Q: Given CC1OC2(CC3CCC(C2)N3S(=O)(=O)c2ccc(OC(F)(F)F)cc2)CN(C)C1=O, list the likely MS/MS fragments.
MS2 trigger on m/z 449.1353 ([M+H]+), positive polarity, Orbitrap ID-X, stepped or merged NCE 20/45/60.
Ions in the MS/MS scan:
mz	RA	assignment
58.028	6	C2H4NO+
58.065	7	C3H8N+
70.065	9	C4H8N+
84.080	16	C5H10N+
85.088	14	C5H11N+
86.060	6	C4H8NO+
100.075	6	C5H10NO+
105.070	12	C8H9+
106.065	10	C7H8N+
120.080	10	C8H10N+
121.088	12	C8H11N+
151.123	4	C9H15N2+
152.130	5	C9H16N2+
163.123	7	C10H15N2+
189.027	13
224.983	20	C7H4F3O3S+
318.041	11
346.072	27	C15H15F3NO3S+
377.115	14
449.135	100	C19H24F3N2O5S+
